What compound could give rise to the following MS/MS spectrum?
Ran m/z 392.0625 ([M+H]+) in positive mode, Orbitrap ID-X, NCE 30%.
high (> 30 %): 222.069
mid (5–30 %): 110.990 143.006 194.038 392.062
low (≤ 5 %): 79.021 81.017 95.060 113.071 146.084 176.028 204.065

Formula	C18H15ClFN3O2S
Smiles	c1cc(-c2nc(C3CCN(C(=O)Cc4c(F)cccc4Cl)C3)no2)cs1
